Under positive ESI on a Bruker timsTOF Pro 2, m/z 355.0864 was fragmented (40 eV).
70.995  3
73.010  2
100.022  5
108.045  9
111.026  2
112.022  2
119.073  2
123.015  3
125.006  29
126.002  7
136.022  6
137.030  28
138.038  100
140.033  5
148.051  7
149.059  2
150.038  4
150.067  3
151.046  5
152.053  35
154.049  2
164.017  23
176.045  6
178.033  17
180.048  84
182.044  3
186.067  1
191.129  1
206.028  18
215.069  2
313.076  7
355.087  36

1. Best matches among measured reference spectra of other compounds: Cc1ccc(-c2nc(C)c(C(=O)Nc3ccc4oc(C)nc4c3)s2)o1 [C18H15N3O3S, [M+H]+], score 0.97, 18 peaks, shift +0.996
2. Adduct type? [M+H]+
3. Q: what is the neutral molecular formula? C17H14N4O3S
4. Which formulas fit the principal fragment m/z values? 180.048 C9H10NOS+; 164.017 C8H6NOS+; 152.053 C8H10NS+; 138.038 C7H8NS+; 137.030 C7H7NS+
5. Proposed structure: Cc1ccc(-c2nc(C)c(C(=O)Nc3ccc4[nH]c(=O)[nH]c4c3)s2)o1
